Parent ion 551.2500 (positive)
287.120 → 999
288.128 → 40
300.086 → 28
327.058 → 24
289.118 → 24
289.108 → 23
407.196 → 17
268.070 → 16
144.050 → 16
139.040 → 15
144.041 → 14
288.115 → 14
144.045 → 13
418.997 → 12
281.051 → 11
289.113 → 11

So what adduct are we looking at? [2M+Na]+
What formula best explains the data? C14H20N2OS
Major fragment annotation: 287.120 C14H20N2NaOS+
Predicted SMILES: Cc1ccc(SCCNC(=O)NCC2CC2)cc1
MS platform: Bruker timsTOF Pro 2
Collision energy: 40 eV
Collision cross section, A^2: 233.8
